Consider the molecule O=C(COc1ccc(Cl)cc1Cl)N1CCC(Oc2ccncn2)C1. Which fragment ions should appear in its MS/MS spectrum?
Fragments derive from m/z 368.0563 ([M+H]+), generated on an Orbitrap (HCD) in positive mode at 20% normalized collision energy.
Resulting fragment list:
**BIG PEAKS (above 30% of base peak)** 70.0650 [C4H8N+], 97.0396 [C4H5N2O+], 272.0240 [C12H12Cl2NO2+]
**MID-SIZE PEAKS (5-30%)** 111.0679 [C6H9NO+], 244.0292 [C11H12Cl2NO+]
**SMALL PEAKS (below 5%)** 83.0729 [C5H9N+], 174.9719 [C7H5Cl2O+], 368.0566 [C16H16Cl2N3O3+]
